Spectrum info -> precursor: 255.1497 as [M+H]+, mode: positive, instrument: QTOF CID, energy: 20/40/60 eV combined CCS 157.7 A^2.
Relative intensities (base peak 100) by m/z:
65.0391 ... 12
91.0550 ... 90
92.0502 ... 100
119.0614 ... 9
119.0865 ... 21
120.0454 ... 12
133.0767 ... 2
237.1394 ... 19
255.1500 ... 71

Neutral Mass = 254.1419
Fragments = 237.1394 C16H17N2+; 120.0454 C7H6NO+; 119.0865 C9H11+; 92.0502 C6H6N+; 91.0550 C7H7+
Neutral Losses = H2O (water) to 237.1394
Diagnostic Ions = 91.0550 = benzyl/tropylium
Formula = C16H18N2O
Rdbe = 9
Groups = amide; benzene ring; pyridine
Smiles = Cc1cccc(C(=O)NCCCc2ccccc2)n1
